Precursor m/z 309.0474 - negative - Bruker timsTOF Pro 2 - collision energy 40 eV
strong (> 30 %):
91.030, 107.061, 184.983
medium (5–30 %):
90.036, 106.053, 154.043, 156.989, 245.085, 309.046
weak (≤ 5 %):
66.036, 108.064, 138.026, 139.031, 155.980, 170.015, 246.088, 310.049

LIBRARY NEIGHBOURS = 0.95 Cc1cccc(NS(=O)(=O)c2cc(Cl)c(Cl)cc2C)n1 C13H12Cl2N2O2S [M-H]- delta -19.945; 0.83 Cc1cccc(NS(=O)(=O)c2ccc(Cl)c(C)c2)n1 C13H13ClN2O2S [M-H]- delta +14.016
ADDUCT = [M-H]-
NEUTRAL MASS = 310.0543
CANDIDATE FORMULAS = C8H14ClF3N2O5 (+1.1 ppm), C10H18Cl2F2O4 (-1.1 ppm), C14H15ClN2O2S (+1.3 ppm), C13H4F2N8 (+6.4 ppm), C9H12F6N2OS (-9.0 ppm); 82 CHNOPSFCl formulas within 10 ppm
FORMULA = C14H15ClN2O2S
FRAGMENTS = 184.983 C8H6ClOS-; 107.061 C6H7N2-; 106.053 C6H6N2-; 91.030 C5H3N2-; 90.036 C6H4N-
GROUPS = sulfonamide; benzene ring; pyridine; aryl chloride
SMILES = Cc1cccc(NS(=O)(=O)c2cc(C)c(Cl)cc2C)n1
